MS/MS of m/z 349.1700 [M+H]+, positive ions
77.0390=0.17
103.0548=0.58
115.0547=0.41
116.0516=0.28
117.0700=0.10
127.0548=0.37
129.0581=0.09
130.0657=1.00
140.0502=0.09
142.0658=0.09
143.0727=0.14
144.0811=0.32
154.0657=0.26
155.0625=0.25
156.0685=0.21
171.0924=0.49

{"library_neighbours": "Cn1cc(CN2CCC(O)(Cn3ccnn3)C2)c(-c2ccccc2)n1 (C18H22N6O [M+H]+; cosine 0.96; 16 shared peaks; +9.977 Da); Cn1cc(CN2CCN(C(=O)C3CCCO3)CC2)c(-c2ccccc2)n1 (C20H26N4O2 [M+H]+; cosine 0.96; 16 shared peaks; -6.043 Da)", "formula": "C17H24N4O2S", "fragments": "171.0924 C11H11N2+; 156.0685 C10H8N2+; 154.0657 C11H8N+; 116.0516 C5H10NS+; 77.0390 C6H5+", "rdbe": "8", "groups": "tertiary amine, sulfonamide, benzene ring, piperidine, pyrazole", "smiles": "c1ccccc1-c1nn(C)cc1CN1CCC(NS(C)(=O)=O)CC1", "instrument": "Bruker timsTOF Pro 2", "collision_energy": "60 eV", "ccs": "182.5"}
